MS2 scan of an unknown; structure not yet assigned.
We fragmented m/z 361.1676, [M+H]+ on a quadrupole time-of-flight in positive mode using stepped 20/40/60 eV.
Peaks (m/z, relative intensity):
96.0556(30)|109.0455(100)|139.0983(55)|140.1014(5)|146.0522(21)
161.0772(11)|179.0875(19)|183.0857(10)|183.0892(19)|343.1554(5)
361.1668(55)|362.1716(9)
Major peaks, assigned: 343.1554 C18H20FN4O2+; 183.0857 C7H11N4O2+; 179.0875 C11H12FO+; 161.0772 C11H10F+; 146.0522 C10H7F+; 139.0983 C6H11N4+; 109.0455 C7H6F+; 96.0556 C4H6N3+
Are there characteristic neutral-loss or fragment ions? 109.0455 = fluorobenzyl
Based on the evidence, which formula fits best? C18H21FN4O3
IHD? 10
Which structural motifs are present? carboxylic acid, amide, benzene ring, aryl fluoride
Report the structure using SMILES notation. Cc1nnc2n1CC(C(=O)O)N(C(=O)CC(C)Cc1cccc(F)c1)C2
